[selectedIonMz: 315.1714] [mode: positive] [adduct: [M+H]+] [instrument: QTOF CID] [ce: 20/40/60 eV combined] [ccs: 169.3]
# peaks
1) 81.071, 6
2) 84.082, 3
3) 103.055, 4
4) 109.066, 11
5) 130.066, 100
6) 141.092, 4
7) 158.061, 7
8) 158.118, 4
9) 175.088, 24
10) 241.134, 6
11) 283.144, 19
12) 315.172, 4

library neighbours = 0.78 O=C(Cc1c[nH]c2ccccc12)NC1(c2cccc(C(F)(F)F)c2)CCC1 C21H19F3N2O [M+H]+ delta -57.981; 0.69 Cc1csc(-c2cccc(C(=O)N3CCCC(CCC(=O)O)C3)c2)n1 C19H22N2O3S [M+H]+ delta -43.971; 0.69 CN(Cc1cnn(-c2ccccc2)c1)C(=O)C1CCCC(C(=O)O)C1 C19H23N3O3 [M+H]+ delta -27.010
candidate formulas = C12H28Cl2N4O (+0.3 ppm), C17H27ClO3 (-2.4 ppm), C18H22N2O3 (+3.4 ppm), C14H26F3O2P (+6.0 ppm), C13H20F2N6O (-8.1 ppm); 36 CHNOPSFCl formulas within 10 ppm
formula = C18H22N2O3
smiles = C(=O)(CC1(NC(=O)Cc2c[nH]c3ccccc23)CCCC1)OC
